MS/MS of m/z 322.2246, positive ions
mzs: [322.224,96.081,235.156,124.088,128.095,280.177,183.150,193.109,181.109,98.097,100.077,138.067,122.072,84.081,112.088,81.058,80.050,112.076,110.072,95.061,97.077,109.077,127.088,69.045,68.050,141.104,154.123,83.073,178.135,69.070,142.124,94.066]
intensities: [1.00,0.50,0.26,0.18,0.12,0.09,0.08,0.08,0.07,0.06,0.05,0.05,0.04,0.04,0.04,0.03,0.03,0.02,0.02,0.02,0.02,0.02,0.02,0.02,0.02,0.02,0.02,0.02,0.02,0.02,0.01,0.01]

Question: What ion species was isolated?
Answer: [M+H]+
Question: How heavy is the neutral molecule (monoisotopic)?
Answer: 321.2165
Question: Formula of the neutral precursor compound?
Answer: C16H27N5O2
Question: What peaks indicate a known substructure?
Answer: 100.077 = methylene-morpholinium
Question: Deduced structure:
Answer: Cc1n[nH]c(C)c1NC(=O)CN1CC(C)C(N2CCOCC2)C1
Question: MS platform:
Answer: Bruker timsTOF Pro 2
Question: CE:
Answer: 20/40/60 eV combined
Question: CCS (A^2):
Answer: 177.2
